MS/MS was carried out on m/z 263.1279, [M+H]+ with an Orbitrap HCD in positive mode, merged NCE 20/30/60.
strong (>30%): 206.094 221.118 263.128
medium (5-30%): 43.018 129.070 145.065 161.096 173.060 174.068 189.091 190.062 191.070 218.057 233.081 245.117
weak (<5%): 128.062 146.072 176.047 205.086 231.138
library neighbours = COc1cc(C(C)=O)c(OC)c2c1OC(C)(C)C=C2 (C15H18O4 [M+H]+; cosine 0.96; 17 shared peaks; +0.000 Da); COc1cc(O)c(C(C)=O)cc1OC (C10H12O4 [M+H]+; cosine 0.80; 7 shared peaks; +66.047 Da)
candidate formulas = C15H18O4 (+0.4 ppm), C12H19FO5 (-3.9 ppm), C8H15F5N4 (-4.1 ppm), C16H14N4 (-4.7 ppm); 8 CHNOPSFCl formulas within 5 ppm
formula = C15H18O4
fragments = 221.118 C13H17O3+, 206.094 C12H14O3+, 43.018 C2H3O+
